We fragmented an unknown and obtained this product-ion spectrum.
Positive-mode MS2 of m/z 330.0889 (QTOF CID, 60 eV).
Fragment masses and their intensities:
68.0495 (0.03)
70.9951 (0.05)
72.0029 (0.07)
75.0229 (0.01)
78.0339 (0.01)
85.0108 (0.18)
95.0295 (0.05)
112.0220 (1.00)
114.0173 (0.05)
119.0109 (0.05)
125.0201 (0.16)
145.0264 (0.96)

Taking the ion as [M+H]+, the neutral mass is 330.0889 - 1.0073 = 329.0816 Da.
Exam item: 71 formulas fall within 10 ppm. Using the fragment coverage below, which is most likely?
C9H12FN9O2S -0.7 ppm, 100%
C11H15F4N3O2S -1.5 ppm, 100%
C14H14F3N3OS +2.0 ppm, 100%
No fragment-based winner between C14H14F3N3OS and C9H12FN9O2S; C14H14F3N3OS is assigned (+2.0 ppm, RDBE 8).
Assign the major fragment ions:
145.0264 C7H4F3+, loss of C7H11N3OS
125.0201 C7H3F2+, loss of C7H12FN3OS
112.0220 C5H6NS+, loss of C9H9F3N2O
95.0295 C6H4F+, loss of C8H11F2N3OS
Output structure C(c1cc(F)c(F)c(F)c1)N(C)C(=O)NCc1ncc(C)s1, formula C14H14F3N3OS.
